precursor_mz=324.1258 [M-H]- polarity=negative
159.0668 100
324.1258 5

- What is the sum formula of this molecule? C17H16FN5O
- Key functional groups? amide, benzene ring, aryl fluoride
- Structure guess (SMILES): O=C(NCCc1ccc(F)cc1)c1ccc2nnc(C3CC3)n2n1
- Which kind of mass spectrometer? Orbitrap ID-X
- Collision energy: NCE 20%
